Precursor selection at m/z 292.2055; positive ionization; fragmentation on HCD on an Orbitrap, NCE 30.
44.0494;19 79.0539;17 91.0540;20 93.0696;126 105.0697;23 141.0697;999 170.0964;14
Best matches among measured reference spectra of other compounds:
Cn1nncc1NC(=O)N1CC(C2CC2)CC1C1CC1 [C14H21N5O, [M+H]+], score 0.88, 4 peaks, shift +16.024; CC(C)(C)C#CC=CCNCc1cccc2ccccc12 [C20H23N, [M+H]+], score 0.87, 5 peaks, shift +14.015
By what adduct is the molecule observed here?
[M+H]+
Candidate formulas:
C11H23F2N7 (-0.3 ppm), C13H29N3O2S (+0.6 ppm), C21H25N (-1.6 ppm)
What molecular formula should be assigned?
C21H25N
Which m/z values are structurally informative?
91.0540 = benzyl/tropylium
Assigned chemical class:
Naphthalenes
Canonical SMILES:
CN(CC=CC#CC(C)(C)C)Cc1cccc2ccccc12
Compound:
terbinafine
